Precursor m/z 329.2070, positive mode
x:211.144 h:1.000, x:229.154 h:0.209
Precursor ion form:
[M+H]+
What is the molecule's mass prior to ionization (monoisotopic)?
328.1998
Formulas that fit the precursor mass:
C16H28N2O5 (-0.3 ppm), C14H30F2N2O2S (+0.4 ppm), C9H28N8O3S (-2.4 ppm), C17H29FN2OS (+3.8 ppm), C17H24N6O (-4.4 ppm); 13 CHNOPSFCl formulas within 5 ppm
Which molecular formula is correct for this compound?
C16H28N2O5
Product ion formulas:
229.154 C11H21N2O3+; 211.144 C11H19N2O2+
Losses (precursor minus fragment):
C5H8O2 (a Boc group, as isobutene + CO2) to 229.154
Chemotaxonomic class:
Organic acids and derivatives > Carboxylic acids and derivatives > Amino acids, peptides, and analogues
Which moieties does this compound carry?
ester; amide; carbamate
Putative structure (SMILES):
CCCC(NC(=O)OC(C)(C)C)C(OC(C)=O)C(=O)NC1CC1
MS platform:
Orbitrap ID-X
Which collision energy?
NCE 15%
